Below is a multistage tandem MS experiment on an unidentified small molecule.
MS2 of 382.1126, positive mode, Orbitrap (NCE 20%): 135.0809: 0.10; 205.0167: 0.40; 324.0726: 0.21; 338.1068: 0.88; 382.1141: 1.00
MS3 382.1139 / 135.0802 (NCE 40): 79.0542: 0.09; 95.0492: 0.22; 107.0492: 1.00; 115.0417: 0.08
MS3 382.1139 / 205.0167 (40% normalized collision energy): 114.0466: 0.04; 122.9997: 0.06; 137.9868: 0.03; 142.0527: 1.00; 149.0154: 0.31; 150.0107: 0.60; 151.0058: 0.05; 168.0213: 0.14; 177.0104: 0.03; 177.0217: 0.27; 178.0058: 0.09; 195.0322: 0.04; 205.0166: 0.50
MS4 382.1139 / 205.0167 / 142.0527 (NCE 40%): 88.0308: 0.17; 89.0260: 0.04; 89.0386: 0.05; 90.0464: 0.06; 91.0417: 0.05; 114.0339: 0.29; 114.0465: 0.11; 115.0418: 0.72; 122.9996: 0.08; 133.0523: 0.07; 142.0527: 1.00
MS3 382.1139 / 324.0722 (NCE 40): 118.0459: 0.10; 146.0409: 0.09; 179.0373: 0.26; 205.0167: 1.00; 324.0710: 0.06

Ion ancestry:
C19H18BClN3O3+, minus C10H7BClN3O2 gives C9H11O+
C19H18BClN3O3+, minus C9H12BNO2 gives C10H6ClN2O+, minus CClO gives C9H6N2+
C19H18BClN3O3+, minus C3H6O gives C16H12BClN3O2+
{"adduct": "[M+H]+", "formula": "C19H17BClN3O3", "smiles": "B1(O)OC(C)(C)c2ccc(NC(=O)c3ccc(-n4cccn4)cc3Cl)cc21"}
